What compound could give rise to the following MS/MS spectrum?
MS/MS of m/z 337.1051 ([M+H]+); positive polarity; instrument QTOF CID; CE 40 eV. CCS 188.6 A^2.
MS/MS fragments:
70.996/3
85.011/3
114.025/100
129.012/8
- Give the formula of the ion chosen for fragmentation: C16H21N2O2S2+
- The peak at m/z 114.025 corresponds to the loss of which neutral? C12H15O2S
- Write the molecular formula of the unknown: C16H20N2O2S2
- What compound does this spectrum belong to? 5-[(4-cyclohexylbenzenesulfonyl)methyl]-4-methyl-1,2,3-thiadiazole
- Inferred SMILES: Cc1nnsc1CS(=O)(=O)c1ccc(C2CCCCC2)cc1
